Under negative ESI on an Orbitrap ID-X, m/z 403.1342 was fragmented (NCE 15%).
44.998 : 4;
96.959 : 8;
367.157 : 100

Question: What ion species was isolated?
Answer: [M+Cl]-
Question: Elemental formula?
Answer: C20H21FN4O2
Question: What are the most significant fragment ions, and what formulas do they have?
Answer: 367.157 C20H20FN4O2-
Question: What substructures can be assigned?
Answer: amide, benzene ring, piperidine, furan, aryl fluoride
Question: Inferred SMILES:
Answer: Cc1c(C(=O)N2CCCC(c3n[nH]c(C4CC4)n3)C2)oc2ccc(F)cc12
